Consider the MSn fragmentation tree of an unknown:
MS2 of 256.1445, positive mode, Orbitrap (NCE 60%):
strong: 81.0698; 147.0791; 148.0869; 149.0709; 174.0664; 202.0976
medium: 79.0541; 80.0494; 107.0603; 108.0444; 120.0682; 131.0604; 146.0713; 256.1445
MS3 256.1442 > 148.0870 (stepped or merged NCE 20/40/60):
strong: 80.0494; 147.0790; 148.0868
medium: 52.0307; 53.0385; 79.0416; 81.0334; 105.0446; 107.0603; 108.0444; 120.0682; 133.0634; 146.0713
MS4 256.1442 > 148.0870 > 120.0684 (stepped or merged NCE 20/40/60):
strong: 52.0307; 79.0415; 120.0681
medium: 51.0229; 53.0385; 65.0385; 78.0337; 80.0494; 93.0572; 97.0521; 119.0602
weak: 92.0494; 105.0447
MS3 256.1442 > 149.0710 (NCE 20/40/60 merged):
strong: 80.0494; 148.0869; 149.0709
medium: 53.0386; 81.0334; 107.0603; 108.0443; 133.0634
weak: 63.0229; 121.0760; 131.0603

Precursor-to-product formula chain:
C15H18N3O+ -(C7H8O)-> C8H10N3+ -(CH2N)-> C7H8N2+
ADDUCT: [M+H]+
FORMULA: C15H17N3O
SMILES: C1C2CC(C(=O)Nc3ccc4nc(C)[nH]c4c3)CC12
